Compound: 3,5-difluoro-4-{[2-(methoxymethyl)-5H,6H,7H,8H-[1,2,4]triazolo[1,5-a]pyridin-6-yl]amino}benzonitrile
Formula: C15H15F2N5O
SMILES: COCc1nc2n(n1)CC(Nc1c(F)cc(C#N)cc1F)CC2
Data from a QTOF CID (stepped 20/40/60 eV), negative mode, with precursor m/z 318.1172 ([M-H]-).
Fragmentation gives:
above 30% of base peak: m/z 318.118 [C15H14F2N5O-],153.027 [C7H3F2N2-]
5-30%: m/z 298.111 [C15H13FN5O-],133.021 [C7H2FN2-],118.010 [C7HFN-],113.015
CCS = 175.6
